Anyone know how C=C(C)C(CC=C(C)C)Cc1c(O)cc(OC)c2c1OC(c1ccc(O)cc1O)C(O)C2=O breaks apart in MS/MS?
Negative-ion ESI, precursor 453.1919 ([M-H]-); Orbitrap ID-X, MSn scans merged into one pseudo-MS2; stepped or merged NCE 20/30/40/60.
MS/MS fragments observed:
{41.0031, 0.11} / {93.0344, 0.08} / {108.0215, 0.08} / {109.0293, 0.10} / {121.0293, 0.68} / {123.0450, 0.13} / {124.0164, 0.08} / {137.0242, 0.21} / {138.0320, 0.20} / {139.0399, 0.14} / {148.0164, 0.12} / {149.0242, 0.66} / {151.0399, 0.15} / {177.0191, 1.00} / {275.1641, 0.88} / {453.1903, 0.31}
